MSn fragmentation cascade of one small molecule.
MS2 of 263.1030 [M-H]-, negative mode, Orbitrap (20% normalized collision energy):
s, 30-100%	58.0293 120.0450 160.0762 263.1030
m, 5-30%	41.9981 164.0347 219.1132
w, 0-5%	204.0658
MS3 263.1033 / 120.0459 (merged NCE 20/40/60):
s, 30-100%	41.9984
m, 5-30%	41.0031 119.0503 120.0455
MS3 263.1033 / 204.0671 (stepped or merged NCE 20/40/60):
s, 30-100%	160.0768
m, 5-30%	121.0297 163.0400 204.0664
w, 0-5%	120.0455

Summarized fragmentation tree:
C13H15N2O4-, minus C6H9NO3 gives C7H6NO-
C13H15N2O4-, minus C2H5NO gives C11H10NO3-
1. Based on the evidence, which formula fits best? C13H16N2O4
2. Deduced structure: OC(=O)c1ccc(C(=O)NC(C)(C)CC(N)=O)cc1
